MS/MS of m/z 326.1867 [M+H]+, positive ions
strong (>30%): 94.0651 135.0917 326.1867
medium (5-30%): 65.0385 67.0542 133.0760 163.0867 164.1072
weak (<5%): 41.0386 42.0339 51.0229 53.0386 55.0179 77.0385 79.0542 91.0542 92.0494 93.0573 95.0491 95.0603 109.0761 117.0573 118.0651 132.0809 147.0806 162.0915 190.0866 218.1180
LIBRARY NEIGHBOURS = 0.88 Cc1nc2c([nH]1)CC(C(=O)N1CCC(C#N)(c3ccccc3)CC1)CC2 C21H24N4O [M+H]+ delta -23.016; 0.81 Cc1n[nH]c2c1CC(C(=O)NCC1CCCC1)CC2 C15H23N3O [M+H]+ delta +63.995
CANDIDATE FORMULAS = C10H25FN7O2P (+0.9 ppm), C19H23N3O2 (+1.2 ppm), C18H28ClNO2 (-4.4 ppm); 14 CHNOPSFCl formulas within 5 ppm
FORMULA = C19H23N3O2
PRECURSOR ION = C19H24N3O2+
DIAGNOSTIC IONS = 77.0385 = phenyl
SMILES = C1CN(C(=O)C2CCc3nc(C)[nH]c3C2)Cc2ccc(OC)cc21
INSTRUMENT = Orbitrap ID-X, MSn scans merged into one pseudo-MS2
COLLISION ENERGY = stepped or merged NCE 20/40/45/60
